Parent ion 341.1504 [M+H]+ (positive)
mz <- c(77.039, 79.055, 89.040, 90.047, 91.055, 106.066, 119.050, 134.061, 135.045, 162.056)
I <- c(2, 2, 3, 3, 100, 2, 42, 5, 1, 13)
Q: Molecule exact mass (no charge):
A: 340.1423
Q: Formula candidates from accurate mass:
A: C19H26ClFS (+1.0 ppm), C19H20N2O4 (+2.4 ppm), C11H25ClN6O2S (-5.0 ppm), C20H21FN2S (+6.4 ppm), C12H22F6N2S (+6.9 ppm); 62 CHNOPSFCl formulas within 10 ppm
Q: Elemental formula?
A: C19H20N2O4
Q: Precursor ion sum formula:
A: C19H21N2O4+
Q: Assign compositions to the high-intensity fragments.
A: 162.056 C9H8NO2+; 134.061 C8H8NO+; 119.050 C8H7O+; 91.055 C7H7+
Q: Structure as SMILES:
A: CN(C)C(=O)c1cccc(COC(=O)c2cc3c([nH]c2=O)CCC3)c1
Q: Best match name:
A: [3-(dimethylcarbamoyl)phenyl]methyl 2-oxo-1H,2H,5H,6H,7H-cyclopenta[b]pyridine-3-carboxylate
Q: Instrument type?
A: Bruker timsTOF Pro 2
Q: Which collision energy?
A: 60 eV
